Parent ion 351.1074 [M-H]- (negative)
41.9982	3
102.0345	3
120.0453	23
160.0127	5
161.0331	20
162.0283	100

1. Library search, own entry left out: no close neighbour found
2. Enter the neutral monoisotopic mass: 352.1147
3. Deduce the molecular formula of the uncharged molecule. C16H15F3N4O2
4. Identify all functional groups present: amide, benzene ring, trifluoromethyl
5. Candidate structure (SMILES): CC1(C)c2cccc(C(=O)NO)c2CN1c1cnc(C(F)(F)F)cn1
6. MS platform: Orbitrap ID-X
7. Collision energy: NCE 60%
